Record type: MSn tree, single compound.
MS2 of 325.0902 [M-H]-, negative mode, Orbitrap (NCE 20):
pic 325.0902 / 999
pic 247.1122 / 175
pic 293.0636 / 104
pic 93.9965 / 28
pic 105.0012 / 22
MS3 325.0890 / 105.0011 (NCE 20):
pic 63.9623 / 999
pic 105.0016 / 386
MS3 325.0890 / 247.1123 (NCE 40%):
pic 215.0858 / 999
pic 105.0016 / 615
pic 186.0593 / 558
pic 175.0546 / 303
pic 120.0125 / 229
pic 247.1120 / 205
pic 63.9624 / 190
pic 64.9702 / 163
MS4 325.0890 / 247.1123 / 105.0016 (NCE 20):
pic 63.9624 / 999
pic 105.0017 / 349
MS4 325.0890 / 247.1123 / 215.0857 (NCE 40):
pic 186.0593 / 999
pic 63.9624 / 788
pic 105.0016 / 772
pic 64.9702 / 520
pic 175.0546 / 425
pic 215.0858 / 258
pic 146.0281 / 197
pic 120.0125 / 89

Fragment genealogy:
C11H21N2O5S2-, minus C8H16N2O3S gives C3H5O2S-
C11H21N2O5S2-, minus CH2O2S gives C10H19N2O3S-, minus C7H14N2O gives C3H5O2S-
C11H21N2O5S2-, minus CH2O2S gives C10H19N2O3S-, minus CH4O gives C9H15N2O2S-
1. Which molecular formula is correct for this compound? C11H22N2O5S2
2. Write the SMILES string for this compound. COC1(CNS(=O)(=O)C2CC2)CCN(S(C)(=O)=O)CC1
